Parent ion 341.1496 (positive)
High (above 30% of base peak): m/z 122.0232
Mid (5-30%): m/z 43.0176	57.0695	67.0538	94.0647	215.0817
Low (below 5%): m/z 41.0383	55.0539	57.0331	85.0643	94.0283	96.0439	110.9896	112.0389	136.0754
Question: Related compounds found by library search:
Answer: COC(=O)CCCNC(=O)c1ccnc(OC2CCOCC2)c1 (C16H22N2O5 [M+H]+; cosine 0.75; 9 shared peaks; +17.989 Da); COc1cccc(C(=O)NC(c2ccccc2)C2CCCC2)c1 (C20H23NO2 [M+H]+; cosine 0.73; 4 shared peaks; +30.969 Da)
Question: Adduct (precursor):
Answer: [M+H]+
Question: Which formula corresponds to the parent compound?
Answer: C19H20N2O4
Question: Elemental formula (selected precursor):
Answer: C19H21N2O4+
Question: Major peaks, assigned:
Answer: 122.0232 C6H4NO2+; 94.0647 C6H8N+; 67.0538 C5H7+
Question: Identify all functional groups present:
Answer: amide, ketone, benzene ring, pyridine
Question: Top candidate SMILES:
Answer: c1(NC(=O)c2ccc(OC3CCOCC3)nc2)cccc(C(C)=O)c1
Question: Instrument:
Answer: Orbitrap ID-X
Question: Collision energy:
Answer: NCE 60%
